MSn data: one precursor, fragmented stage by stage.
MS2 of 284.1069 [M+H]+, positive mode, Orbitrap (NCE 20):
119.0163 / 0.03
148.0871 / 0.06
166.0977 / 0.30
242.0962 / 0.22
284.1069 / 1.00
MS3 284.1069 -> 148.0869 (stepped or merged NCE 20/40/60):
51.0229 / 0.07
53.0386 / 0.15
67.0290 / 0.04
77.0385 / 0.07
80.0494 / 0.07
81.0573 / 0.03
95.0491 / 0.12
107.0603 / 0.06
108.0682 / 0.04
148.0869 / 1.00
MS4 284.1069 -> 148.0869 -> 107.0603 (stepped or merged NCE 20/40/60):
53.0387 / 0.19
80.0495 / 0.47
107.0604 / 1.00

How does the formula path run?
C12H18N3O3S+ -(C4H8O3S)-> C8H10N3+ -(C2H3N)-> C6H7N2+
Identify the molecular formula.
C12H17N3O3S
What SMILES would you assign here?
CC(=O)Nc1cc(C2CC2)nn1C1CCS(=O)(=O)C1
